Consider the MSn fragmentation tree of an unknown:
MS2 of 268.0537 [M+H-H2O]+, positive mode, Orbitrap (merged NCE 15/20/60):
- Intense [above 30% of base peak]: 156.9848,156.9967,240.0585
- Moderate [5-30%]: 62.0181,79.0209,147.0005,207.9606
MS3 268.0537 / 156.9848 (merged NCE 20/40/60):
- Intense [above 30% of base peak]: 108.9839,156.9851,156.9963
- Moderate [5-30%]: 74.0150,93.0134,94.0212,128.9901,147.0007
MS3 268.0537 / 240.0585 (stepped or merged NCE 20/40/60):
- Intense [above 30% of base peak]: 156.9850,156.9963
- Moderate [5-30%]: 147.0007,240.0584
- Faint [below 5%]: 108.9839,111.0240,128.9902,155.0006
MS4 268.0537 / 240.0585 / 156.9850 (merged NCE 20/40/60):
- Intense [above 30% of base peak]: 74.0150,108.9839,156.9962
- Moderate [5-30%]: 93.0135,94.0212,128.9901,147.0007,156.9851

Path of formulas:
C13H12ClFNO2+, minus C6H9NO gives C7H3ClFO+
C13H12ClFNO2+, minus CO gives C12H12ClFNO+, minus C5H9N gives C7H3ClFO+
What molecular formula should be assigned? C13H13ClFNO3. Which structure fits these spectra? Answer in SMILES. O=C(NC1(C(=O)O)CCCC1)c1cccc(F)c1Cl.
